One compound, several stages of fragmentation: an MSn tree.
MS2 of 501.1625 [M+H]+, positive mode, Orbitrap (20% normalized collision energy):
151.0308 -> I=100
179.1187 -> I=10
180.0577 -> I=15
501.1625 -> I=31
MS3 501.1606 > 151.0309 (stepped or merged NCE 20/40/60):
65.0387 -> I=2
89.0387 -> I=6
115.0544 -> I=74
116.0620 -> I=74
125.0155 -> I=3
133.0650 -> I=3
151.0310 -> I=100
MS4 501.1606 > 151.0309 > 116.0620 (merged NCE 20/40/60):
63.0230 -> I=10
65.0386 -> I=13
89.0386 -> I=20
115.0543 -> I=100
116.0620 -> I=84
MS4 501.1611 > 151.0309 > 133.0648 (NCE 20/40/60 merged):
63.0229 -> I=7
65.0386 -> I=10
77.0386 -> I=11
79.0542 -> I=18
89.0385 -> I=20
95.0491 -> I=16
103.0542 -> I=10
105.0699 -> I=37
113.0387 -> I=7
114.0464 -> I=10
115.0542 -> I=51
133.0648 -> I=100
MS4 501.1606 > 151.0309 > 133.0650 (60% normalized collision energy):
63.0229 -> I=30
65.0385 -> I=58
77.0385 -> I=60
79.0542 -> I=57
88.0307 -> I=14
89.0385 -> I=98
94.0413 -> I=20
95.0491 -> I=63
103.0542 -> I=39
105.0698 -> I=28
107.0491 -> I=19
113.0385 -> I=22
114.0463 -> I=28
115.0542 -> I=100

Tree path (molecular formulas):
C26H30ClN2O4S+ -(C17H22N2O4S)-> C9H8Cl+ -(Cl)-> C9H8+
Candidate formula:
C26H29ClN2O4S
Deduced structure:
COc1ccc(S(=O)(=O)N(CCO)c2ccccc2CN(C)CC=Cc2ccc(Cl)cc2)cc1
Putative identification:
kn-93
